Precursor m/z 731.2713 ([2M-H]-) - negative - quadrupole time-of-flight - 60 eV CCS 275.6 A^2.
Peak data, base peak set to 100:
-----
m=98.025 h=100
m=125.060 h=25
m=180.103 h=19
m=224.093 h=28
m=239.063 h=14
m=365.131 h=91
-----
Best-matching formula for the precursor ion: C36H39F4N4O8-
Product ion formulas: 224.093 C11H14NO4-, 180.103 C10H14NO2-, 125.060 C7H9O2-, 98.025 C4H4NO2-
Deduce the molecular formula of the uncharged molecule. C18H20F2N2O4
Which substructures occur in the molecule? carboxylic acid; amide; lactam; benzene ring; aryl fluoride
Structure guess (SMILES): O=C(O)C1CCC(NC(=O)C2CC(=O)N(c3ccc(F)cc3F)C2)CC1
